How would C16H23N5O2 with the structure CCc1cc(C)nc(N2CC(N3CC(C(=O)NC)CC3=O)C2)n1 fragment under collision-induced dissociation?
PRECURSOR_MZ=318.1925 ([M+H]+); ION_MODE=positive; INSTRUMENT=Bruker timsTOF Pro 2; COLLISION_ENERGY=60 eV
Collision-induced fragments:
77.039 = 18
79.054 = 12
80.050 = 12
93.057 = 15
94.065 = 100
104.050 = 15
108.068 = 17
108.081 = 17
121.076 = 54
122.060 = 9
123.092 = 16
135.079 = 14
147.081 = 9
150.103 = 97
160.088 = 49
161.095 = 97
173.095 = 10
176.119 = 74
Ion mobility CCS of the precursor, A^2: 178.1
